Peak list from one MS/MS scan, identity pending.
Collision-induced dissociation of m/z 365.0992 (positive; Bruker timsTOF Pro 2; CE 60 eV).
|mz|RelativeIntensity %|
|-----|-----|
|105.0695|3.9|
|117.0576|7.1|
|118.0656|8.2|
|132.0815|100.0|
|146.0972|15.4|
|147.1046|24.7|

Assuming [M+H]+, what neutral mass results? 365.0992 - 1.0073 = 364.0919 Da.
Mass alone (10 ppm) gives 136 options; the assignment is C17H20N2O3S2, error +1.1 ppm, RDBE 9.
The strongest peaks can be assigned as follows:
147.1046 C10H13N+, loss of C7H8NO3S2
146.0972 C10H12N+, loss of C7H9NO3S2
132.0815 C9H10N+, loss of C8H11NO3S2
118.0656 C8H8N+, loss of C9H13NO3S2
117.0576 C8H7N+, loss of C9H14NO3S2
105.0695 C8H9+, loss of C9H12N2O3S2
Possible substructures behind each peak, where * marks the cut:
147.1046 *N1CCc2cccc(CC)c21
146.0972 *N1CCc2cccc(CC)c21
132.0815 *Cc1cccc2c1N(*)CC2
118.0656 *c1cccc2c1N(*)CC2
What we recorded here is N-({5-[(7-ethyl-2,3-dihydro-1H-indol-1-yl)sulfonyl]thiophen-2-yl}methyl)acetamide, with formula C17H20N2O3S2 and SMILES CCc1cccc2c1N(S(=O)(=O)c1ccc(CNC(C)=O)s1)CC2.
